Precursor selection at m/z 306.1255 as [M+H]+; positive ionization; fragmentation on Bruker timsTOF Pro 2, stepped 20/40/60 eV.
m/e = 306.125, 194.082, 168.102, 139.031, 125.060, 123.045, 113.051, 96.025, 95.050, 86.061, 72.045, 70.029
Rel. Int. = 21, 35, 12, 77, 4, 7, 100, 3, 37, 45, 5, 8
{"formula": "C15H16FN3O3", "groups": "urea, pyridine, morpholine, furan, aryl fluoride", "smiles": "C1OCCN(C(=O)Nc2ccncc2F)C1c1ccc(C)o1"}
